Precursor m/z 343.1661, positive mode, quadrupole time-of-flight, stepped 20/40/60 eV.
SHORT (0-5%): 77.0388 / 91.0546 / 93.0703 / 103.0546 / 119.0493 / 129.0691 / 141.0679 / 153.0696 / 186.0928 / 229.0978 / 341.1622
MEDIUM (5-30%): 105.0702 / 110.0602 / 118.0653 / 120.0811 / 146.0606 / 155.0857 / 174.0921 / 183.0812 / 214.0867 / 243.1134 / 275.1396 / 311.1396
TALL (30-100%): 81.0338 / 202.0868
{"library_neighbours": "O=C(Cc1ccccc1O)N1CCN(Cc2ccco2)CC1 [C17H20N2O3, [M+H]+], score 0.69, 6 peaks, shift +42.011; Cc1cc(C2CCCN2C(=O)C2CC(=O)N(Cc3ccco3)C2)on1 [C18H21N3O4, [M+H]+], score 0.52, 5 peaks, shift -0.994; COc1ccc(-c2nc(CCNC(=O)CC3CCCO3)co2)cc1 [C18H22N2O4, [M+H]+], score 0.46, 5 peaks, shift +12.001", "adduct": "[M+H]+", "formula": "C19H22N2O4", "precursor_ion": "C19H23N2O4+", "smiles": "COCc1ccccc1CNC(=O)C1CC(=O)N(Cc2ccco2)C1"}
